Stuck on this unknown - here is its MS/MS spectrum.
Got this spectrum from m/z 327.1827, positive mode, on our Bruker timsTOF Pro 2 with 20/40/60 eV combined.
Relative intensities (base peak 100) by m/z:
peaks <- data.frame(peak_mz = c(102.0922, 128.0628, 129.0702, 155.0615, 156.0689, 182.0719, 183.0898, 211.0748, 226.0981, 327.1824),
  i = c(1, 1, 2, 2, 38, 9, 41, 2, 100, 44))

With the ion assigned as [M+H]+, the free molecule has mass 327.1827 - 1.0073 = 326.1754.
There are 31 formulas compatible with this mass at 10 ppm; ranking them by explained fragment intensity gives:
C18H22N4O2 +3.5 ppm, 100%
C11H19FN10O +8.2 ppm, 100%
C15H23FN4O3 0.0 ppm, 99%
C10H26N6O4S +5.5 ppm, 98%
C11H22N10S +1.4 ppm, 94%
Result: C18H22N4O2 (+3.5 ppm, RDBE 10). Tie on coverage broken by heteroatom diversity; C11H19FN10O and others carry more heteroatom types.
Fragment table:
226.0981 C13H12N3O+, loss of C5H11NO
183.0898 C12H11N2+, loss of C6H12N2O2
182.0719 C11H8N3+, loss of C7H15NO2
156.0689 C10H8N2+, loss of C8H15N2O2
Assign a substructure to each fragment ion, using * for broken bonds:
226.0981 *C(=O)NC(C)c1ccc(-c2cncnc2)cc1
183.0898 *C(C)c1ccc(-c2cncnc2)cc1
182.0719 *NC(*)c1ccc(-c2cncnc2)cc1
156.0689 *c1ccc(-c2cncnc2)cc1
Formula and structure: C18H22N4O2; CC(NC(=O)N1CCOCC1C)c1ccc(-c2cncnc2)cc1
